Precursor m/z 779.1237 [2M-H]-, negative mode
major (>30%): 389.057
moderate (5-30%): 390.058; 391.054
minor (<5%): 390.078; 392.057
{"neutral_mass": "390.0652", "formula": "C15H19ClN2O6S", "precursor_ion": "C30H37Cl2N4O12S2-", "instrument": "Bruker timsTOF Pro 2", "collision_energy": "20 eV", "ccs": "252.0"}
